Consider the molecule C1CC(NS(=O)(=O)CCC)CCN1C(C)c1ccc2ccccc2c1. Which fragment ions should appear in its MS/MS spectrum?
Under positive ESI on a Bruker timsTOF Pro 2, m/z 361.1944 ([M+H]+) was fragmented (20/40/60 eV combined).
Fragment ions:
84.0808 2 C5H10N+
115.0545 4
127.0547 4 C10H7+
128.0619 3 C10H8+
129.0699 4 C10H9+
153.0704 11 C12H9+
154.0774 7 C12H10+
155.0861 100 C12H11+
207.1166 8 C16H15+
361.1943 2 C20H29N2O2S+
